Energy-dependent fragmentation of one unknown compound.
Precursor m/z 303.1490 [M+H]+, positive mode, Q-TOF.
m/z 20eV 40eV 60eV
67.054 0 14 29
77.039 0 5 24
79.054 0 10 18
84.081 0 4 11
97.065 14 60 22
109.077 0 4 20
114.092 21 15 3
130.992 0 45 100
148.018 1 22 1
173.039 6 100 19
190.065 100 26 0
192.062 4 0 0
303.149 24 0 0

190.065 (C6H12N3O2S+) dominates at low energy and 130.992 (C3H3N2O2S+) at high energy.
Question: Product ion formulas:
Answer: 190.065 C6H12N3O2S+; 173.039 C6H9N2O2S+; 130.992 C3H3N2O2S+; 114.092 C6H12NO+; 109.077 C6H9N2+; 97.065 C6H9O+; 84.081 C5H10N+; 79.054 C6H7+
Question: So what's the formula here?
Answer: C12H22N4O3S
Question: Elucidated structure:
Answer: CC(C)n1cnc(S(=O)(=O)NC2(CN)CCOCC2)c1
